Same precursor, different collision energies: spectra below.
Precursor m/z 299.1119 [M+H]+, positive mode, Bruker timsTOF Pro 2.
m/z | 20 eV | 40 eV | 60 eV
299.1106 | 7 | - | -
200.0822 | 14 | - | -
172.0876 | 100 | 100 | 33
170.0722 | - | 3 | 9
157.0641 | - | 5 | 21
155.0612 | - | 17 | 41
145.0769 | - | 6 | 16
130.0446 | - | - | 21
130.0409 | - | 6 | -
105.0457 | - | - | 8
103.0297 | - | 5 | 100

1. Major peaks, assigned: 200.0822 C11H10N3O+, 155.0612 C7H8FN2O+, 130.0446 C6H6F2N+
2. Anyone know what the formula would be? C13H13F3N4O
3. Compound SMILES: N#Cc1cccnc1N1CCCC1C(=O)NCC(F)(F)F
4. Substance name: 1-(3-cyanopyridin-2-yl)-N-(2,2,2-trifluoroethyl)pyrrolidine-2-carboxamide
